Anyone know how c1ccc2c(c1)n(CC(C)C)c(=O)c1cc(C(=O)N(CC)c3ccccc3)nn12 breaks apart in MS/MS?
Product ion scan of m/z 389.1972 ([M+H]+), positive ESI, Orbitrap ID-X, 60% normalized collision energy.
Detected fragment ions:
156.055; 347 / 184.051; 37 / 212.045; 1000 / 268.108; 415 / 286.118; 371
